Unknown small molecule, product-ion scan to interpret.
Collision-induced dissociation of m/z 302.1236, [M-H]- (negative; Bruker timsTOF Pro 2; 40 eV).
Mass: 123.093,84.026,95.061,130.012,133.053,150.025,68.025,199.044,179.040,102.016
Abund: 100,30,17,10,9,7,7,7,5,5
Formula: C12H16F3N5O
Smiles: O=C(NC1CC1C(F)(F)F)c1cnnn1C1CCNCC1
